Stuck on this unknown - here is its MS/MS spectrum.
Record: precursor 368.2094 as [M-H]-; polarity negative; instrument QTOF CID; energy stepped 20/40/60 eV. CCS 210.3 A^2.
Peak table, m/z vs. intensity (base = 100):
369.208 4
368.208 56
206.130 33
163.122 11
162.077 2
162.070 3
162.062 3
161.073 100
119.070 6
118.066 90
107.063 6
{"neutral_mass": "369.2165", "formula": "C20H27N5O2", "smiles": "CC(NC(=O)c1cc(C2CC2)nn1C(C)(C)C)c1ccc(NC(N)=O)cc1"}
